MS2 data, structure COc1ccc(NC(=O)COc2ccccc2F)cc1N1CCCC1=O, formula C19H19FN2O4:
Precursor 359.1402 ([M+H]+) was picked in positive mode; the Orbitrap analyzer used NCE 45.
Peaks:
**5–30 %** 125.0394 [C7H6FO+] 148.0390 [C8H6NO2+] 191.0811 [C10H11N2O2+] 219.1127 [C12H15N2O2+] 230.1048 [C13H14N2O2+] 232.0842 [C12H12N2O3+] 247.1074 [C13H15N2O3+]
**> 30 %** 163.0625 [C9H9NO2+]
